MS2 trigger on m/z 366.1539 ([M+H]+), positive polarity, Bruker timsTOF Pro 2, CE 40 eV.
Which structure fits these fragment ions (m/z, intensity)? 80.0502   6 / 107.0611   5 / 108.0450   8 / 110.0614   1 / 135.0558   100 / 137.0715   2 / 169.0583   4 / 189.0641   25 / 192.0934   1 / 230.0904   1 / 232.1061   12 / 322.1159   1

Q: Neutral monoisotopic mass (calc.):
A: 365.1463
Q: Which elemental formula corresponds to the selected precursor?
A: C17H19F3N5O+
Q: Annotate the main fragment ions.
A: 232.1061 C10H13F3N3+, 189.0641 C8H8F3N2+, 135.0558 C7H7N2O+
Q: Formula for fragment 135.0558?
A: C7H7N2O+
Q: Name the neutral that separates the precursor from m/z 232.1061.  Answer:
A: C7H6N2O
Q: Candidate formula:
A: C17H18F3N5O
Q: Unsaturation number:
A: 10
Q: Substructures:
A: amide; aniline nitrogen; pyridine; piperazine; pyrimidine; trifluoromethyl
Q: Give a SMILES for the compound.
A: Cc1ncnc(C)c1C(=O)N1CCN(c2ncccc2C(F)(F)F)CC1
